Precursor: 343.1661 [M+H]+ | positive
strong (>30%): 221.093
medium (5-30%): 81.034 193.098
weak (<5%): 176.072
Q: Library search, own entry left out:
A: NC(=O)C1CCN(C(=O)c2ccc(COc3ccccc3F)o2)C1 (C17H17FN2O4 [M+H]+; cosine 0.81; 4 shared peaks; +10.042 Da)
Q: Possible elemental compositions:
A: C12H19F5N6 (-0.9 ppm), C19H22N2O4 (+2.5 ppm), C16H26ClF3O2 (+4.3 ppm), C17H19FN6O (-4.7 ppm), C18H25F2O2P (+8.2 ppm); 56 CHNOPSFCl formulas within 10 ppm
Q: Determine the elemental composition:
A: C19H22N2O4
Q: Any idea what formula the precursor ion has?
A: C19H23N2O4+
Q: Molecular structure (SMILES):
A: Cc1ccc(OCc2ccc(C(=O)N3CCC(C(N)=O)C3)o2)c(C)c1
Q: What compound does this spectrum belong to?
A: 1-{5-[(2,4-dimethylphenoxy)methyl]furan-2-carbonyl}pyrrolidine-3-carboxamide
Q: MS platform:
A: Bruker timsTOF Pro 2
Q: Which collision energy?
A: 20 eV
Q: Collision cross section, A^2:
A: 183.2
